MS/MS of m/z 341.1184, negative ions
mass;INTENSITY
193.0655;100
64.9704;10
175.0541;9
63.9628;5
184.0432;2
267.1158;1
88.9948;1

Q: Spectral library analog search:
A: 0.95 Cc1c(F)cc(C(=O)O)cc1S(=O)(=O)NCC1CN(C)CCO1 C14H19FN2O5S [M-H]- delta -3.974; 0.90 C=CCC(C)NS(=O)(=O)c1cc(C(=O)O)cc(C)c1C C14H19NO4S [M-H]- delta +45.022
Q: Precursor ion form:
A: [M-H]-
Q: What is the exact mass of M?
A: 342.1249
Q: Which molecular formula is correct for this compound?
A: C15H22N2O5S
Q: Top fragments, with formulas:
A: 193.0655 C6H13N2O3S-; 175.0541 C6H11N2O2S-; 64.9704 HO2S-; 63.9628 O2S-
Q: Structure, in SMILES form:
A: Cc1cc(C(=O)O)cc(S(=O)(=O)NCCN2CCOCC2)c1C
Q: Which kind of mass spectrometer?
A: Bruker timsTOF Pro 2
Q: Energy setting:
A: 40 eV
Q: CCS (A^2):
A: 180.4
